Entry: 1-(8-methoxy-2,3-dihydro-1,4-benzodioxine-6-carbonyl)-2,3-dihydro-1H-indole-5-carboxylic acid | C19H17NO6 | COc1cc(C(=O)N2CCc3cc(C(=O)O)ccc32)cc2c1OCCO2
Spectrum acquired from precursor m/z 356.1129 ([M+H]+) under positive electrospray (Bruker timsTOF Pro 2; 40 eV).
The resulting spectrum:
msms <- data.frame(mz = c(193.050, 165.055, 128.050, 146.060, 172.040, 137.024, 190.050, 118.065),
  rel_int = c(100, 23, 21, 10, 7, 6, 5, 3))
